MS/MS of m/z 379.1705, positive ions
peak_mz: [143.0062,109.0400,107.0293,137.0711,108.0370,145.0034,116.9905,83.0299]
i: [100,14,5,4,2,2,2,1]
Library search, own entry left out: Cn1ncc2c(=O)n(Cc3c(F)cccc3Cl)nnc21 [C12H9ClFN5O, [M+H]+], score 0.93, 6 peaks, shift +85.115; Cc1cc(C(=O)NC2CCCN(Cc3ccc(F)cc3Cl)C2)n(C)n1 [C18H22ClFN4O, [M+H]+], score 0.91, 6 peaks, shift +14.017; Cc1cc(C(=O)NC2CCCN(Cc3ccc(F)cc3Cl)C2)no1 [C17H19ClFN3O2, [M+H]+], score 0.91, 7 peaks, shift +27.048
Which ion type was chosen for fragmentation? [M+H]+
Neutral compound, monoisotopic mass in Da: 378.1623
Candidate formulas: C11H26Cl2F2N8 (+1.8 ppm), C19H26F4OS (-2.2 ppm), C19H24ClFN4O (+2.5 ppm), C15H29ClF2O6 (+3.0 ppm); 96 CHNOPSFCl formulas within 10 ppm
Suggest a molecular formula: C19H24ClFN4O
Determine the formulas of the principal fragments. 143.0062 C7H5ClF+; 109.0400 C5H5N2O+; 107.0293 C7H4F+
What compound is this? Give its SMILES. CCn1nc(C)cc1C(=O)NC1CCN(Cc2c(F)cccc2Cl)CC1
Which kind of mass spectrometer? Bruker timsTOF Pro 2
Collision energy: 60 eV
CCS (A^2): 187.1
